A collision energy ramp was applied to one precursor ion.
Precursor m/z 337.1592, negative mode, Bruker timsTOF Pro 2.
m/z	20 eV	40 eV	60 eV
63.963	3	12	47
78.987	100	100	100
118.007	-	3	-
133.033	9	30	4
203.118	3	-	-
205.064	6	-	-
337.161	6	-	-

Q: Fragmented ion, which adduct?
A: [M-H]-
Q: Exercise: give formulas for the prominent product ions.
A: 133.033 C5H9O2S-, 78.987 CH3O2S-, 63.963 O2S-
Q: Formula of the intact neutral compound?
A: C17H26N2O3S
Q: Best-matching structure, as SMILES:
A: CC(NC(=O)NCC1(S(C)(=O)=O)CCC1)C(C)c1ccccc1
Q: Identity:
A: 3-[(1-methanesulfonylcyclobutyl)methyl]-1-(3-phenylbutan-2-yl)urea
